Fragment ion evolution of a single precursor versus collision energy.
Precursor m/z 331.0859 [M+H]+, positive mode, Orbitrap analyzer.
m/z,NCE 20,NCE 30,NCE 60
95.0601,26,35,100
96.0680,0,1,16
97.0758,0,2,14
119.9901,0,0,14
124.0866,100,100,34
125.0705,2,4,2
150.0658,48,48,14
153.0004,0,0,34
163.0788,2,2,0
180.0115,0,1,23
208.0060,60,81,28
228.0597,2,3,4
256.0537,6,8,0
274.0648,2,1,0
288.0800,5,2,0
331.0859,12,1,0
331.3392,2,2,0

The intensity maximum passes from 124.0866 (C6H10N3+) at low energy to 95.0601 (C5H7N2+) at high energy.
{"formula": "C15H14N4O3S", "smiles": "c12cnn(C)c1CN(C(=O)c1cc3sc(C(=O)OC)cc3[nH]1)C2"}
